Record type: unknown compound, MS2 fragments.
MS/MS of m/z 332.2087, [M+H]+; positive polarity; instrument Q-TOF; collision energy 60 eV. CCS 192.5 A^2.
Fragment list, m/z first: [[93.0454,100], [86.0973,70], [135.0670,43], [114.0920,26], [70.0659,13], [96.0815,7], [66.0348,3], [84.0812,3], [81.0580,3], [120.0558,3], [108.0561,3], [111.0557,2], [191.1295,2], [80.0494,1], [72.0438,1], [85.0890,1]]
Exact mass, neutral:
331.2008
What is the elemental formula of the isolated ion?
C17H26N5O2+
Write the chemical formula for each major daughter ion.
135.0670 C6H7N4+; 93.0454 C5H5N2+; 86.0973 C5H12N+
Ion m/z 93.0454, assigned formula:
C5H5N2+
Formula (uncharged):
C17H25N5O2
Q: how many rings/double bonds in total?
8
Structure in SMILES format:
CC1CN(C)CC(c2nc(-c3ccc(NC(C)(C)C)cn3)no2)O1
